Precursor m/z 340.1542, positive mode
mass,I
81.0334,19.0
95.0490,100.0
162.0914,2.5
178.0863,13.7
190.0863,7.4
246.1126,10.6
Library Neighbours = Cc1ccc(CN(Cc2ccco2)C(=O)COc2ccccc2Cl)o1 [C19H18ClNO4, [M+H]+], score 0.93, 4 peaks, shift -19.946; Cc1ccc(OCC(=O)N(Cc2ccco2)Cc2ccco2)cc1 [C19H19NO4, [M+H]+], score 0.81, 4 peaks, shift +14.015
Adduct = [M+H]+
Candidate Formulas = C20H21NO4 (-0.4 ppm), C8H21F4N7OS (+1.4 ppm), C21H22FNS (+3.6 ppm), C13H23F6NS (+4.1 ppm); 25 CHNOPSFCl formulas within 5 ppm
Formula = C20H21NO4
Rdbe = 11
Smiles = Cc1cccc(OCC(=O)N(Cc2ccco2)Cc2ccc(C)o2)c1
Instrument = Orbitrap ID-X
Collision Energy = NCE 20%
